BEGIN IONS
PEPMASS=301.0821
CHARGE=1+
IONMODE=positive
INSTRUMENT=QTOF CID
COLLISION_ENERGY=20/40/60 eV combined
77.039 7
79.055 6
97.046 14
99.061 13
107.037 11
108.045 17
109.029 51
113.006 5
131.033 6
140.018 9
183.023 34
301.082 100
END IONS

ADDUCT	[M+H]+
NEUTRAL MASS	300.0744
FORMULA	C13H14F2N2O2S
FRAGMENTS	99.061 C6H8F+
SMILES	c1(-c2ccoc2C)nnc(SCC2CCC(F)(F)C2)o1
